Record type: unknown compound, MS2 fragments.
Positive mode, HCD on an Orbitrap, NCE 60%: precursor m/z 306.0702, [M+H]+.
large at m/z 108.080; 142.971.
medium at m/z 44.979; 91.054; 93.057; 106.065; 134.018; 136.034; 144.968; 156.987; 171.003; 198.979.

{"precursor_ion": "C16H17ClNOS+", "formula": "C16H16ClNOS", "rdbe": "9", "smiles": "Cc1ccc(NC(=O)CCSc2ccc(Cl)cc2)cc1"}
